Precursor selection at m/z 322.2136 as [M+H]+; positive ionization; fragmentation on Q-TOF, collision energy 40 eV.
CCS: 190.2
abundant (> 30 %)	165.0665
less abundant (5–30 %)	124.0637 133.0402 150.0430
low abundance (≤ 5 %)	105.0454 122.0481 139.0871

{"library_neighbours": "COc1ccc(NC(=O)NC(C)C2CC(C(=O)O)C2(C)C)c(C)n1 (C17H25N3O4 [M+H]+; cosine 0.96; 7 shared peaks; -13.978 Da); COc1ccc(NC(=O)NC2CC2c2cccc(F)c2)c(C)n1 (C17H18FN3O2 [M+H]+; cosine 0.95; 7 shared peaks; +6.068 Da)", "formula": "C17H27N3O3", "groups": "methoxy, urea, pyridine", "name": "3-(6-methoxy-2-methylpyridin-3-yl)-1-[2-(2-methylpropyl)oxan-4-yl]urea", "smiles": "COc1ccc(NC(=O)NC2CCOC(CC(C)C)C2)c(C)n1"}
